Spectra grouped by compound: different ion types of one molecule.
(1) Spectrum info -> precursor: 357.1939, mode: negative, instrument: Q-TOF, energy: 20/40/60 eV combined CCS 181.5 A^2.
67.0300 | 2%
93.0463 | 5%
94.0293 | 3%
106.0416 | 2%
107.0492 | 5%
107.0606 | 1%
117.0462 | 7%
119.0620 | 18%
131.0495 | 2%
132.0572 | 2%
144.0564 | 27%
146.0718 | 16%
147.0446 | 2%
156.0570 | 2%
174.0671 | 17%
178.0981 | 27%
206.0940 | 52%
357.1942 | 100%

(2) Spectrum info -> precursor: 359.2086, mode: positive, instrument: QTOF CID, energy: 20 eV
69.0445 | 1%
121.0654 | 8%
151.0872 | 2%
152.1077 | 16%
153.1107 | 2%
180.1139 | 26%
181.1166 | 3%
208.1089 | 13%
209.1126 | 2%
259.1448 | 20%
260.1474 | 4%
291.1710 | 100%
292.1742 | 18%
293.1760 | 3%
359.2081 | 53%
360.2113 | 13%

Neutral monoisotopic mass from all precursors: 358.2012 from 357.1939 as [M-H]-, 358.2013 from 359.2086 as [M+H]+.
- Assigned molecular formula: C19H26N4O3
- Annotated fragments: from the [M+H]+ precursor, 291.1710 C16H23N2O3+, 259.1448 C15H19N2O2+, 208.1089 C10H14N3O2+, 180.1139 C9H14N3O+, 152.1077 C9H14NO+
- Annotated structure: C(=O)(CN1CC(OC)CC1c1ncc[nH]1)N(C)Cc1cccc(OC)c1
